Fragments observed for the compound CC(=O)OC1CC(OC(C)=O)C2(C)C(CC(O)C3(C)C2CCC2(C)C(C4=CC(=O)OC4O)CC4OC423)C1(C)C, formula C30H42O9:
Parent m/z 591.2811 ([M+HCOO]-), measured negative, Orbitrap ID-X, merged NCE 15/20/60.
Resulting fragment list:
{"MZ": [59.013,71.050,83.050,95.050,97.065,283.169,399.252,545.274], "int": [95,16,25,17,75,41,31,100]}
